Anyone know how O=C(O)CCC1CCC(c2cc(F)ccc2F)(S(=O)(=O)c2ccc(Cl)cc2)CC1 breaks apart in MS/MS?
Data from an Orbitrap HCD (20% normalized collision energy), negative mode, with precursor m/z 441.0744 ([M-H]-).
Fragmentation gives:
155.9887 [5]
174.9624 [100] = C6H4ClO2S-
265.1037 [11]
351.0540 [5]
405.0962 [18] = C21H19F2O4S-
441.0728 [77] = C21H20ClF2O4S-
